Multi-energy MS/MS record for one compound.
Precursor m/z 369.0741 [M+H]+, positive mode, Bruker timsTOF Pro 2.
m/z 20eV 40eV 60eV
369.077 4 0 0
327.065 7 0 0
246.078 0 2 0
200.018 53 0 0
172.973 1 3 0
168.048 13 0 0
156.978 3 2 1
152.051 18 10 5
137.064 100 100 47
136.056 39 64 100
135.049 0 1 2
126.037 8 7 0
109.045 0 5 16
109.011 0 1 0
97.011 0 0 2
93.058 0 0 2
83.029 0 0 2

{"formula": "C16H17FN2O3S2", "name": "N-(2-{5-[(4-fluoro-2,3-dihydro-1H-indol-1-yl)sulfonyl]thiophen-2-yl}ethyl)acetamide", "smiles": "CC(=O)NCCc1ccc(S(=O)(=O)N2CCc3c(F)cccc32)s1"}
